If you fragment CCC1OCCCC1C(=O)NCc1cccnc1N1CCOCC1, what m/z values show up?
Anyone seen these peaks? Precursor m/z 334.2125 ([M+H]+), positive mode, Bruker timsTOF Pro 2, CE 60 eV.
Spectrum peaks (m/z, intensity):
below 5%:
71.049 [C4H7O+] / 108.081 [C7H10N+]
5-30%:
78.034 [C5H4N+] / 85.052 [C4H7NO+] / 94.065 [C6H8N+] / 104.050 [C7H6N+] / 119.061 [C7H7N2+] / 131.061 [C8H7N2+] / 147.092 [C9H11N2+] / 149.108 [C9H13N2+] / 165.103 [C9H13N2O+] / 177.102 [C10H13N2O+]
above 30% of base peak:
92.050 [C6H6N+] / 121.076 [C7H9N2+] / 133.077 [C8H9N2+] / 149.072 [C8H9N2O+]
CCS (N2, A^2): 184.1
